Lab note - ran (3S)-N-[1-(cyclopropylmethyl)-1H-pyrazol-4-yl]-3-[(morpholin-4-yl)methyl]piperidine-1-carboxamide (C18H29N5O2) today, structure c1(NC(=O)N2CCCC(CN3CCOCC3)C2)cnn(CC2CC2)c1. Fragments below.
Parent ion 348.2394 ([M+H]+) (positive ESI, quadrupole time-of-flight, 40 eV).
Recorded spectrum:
Dominant (over 30%): m/z 98.0971 [C6H12N+] 100.0760 [C5H10NO+] 164.0824 [C8H10N3O+] 211.1451 [C11H19N2O2+]
Intermediate (5 to 30%): m/z 124.0762 [C7H10NO+] 185.1659 [C10H21N2O+]
Minor (up to 5%): m/z 96.0816 [C6H10N+] 110.0356 [C4H4N3O+] 122.0355 [C5H4N3O+] 126.0921 [C7H12NO+] 261.1714 [C14H21N4O+]
